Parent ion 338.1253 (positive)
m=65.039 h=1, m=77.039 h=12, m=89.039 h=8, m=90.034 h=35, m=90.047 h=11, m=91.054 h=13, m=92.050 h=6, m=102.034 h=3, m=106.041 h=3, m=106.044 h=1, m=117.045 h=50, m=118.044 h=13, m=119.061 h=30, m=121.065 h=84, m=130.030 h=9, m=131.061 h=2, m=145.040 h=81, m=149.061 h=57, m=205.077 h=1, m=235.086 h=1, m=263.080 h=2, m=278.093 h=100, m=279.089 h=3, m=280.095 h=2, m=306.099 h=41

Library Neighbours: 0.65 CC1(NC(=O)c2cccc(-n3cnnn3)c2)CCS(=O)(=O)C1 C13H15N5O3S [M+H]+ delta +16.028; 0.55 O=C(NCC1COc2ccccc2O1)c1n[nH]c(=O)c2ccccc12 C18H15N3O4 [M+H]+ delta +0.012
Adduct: [M+H]+
Candidate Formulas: C17H15N5O3 (+1.6 ppm), C11H17F2N5O5 (-5.2 ppm), C14H21F2NO4S (+6.2 ppm); 59 CHNOPSFCl formulas within 10 ppm
Formula: C17H15N5O3
Fragments: 306.099 C16H12N5O2+, 149.061 C9H9O2+, 121.065 C8H9O+
Neutral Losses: CH4O (methanol) to 306.099
Rdbe: 13
Smiles: n1(-c2cccc(C(=O)NCc3ccc(C(=O)OC)cc3)c2)cnnn1
Instrument: Bruker timsTOF Pro 2
Collision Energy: stepped 20/40/60 eV
Ccs: 171.9
